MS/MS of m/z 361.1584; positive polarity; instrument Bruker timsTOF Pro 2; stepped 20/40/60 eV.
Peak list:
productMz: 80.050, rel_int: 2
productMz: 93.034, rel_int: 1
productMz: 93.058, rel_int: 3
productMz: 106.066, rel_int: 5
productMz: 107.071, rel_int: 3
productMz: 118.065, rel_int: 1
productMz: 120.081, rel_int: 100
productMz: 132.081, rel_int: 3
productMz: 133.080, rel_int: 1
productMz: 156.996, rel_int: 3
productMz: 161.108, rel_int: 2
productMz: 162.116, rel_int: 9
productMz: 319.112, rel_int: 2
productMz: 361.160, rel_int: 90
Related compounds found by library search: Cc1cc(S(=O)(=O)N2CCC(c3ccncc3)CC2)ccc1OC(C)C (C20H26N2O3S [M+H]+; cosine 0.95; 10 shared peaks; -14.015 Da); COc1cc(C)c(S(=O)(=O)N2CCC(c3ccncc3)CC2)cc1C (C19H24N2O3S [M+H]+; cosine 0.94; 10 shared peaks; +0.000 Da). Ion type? [M+H]+. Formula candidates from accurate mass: C19H24N2O3S (+1.0 ppm), C12H30ClN4O2PS (-1.2 ppm), C13H25N6O2PS (+3.9 ppm), C10H23F2N6O4P (+6.9 ppm), C15H20N8OS (+8.5 ppm); 85 CHNOPSFCl formulas within 10 ppm. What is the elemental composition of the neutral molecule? C19H24N2O3S. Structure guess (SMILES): CC(C)Oc1ccc(S(=O)(=O)N2CCC(c3ccncc3)CC2)cc1.
